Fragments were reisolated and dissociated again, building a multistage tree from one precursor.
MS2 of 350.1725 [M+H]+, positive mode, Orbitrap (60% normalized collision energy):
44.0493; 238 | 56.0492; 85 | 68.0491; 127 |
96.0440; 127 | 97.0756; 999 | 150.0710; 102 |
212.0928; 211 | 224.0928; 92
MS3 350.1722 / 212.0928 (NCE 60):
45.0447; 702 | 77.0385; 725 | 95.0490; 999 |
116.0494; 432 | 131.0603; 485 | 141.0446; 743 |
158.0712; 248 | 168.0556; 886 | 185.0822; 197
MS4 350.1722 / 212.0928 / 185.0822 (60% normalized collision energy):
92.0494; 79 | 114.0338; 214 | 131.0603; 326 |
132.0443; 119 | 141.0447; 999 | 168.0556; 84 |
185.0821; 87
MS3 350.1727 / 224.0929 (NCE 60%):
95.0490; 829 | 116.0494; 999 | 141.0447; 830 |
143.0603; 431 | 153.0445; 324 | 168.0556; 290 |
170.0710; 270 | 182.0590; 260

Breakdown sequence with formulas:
C18H20N7O+, minus C7H10N2O gives C11H10N5+, minus CHN gives C10H9N4+
C18H20N7O+, minus C6H10N2O gives C12H10N5+
Based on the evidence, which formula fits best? C18H19N7O
Can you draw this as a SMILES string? O=C1CC2(CN(c3ncnc4c3cnn4-c3ccccc3)C2)NCCN1
